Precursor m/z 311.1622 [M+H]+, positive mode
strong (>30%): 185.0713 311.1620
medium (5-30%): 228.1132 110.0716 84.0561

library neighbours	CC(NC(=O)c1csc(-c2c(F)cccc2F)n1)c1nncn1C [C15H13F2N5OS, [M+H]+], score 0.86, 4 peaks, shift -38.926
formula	C16H18N6O
precursor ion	C16H19N6O+
fragments	228.1132 C13H14N3O+, 185.0713 C11H9N2O+, 110.0716 C5H8N3+
smiles	Cc1cn(-c2ccccc2)nc1C(=O)NC(C)c1nncn1C
instrument	Bruker timsTOF Pro 2
collision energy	20 eV
ccs	181.7
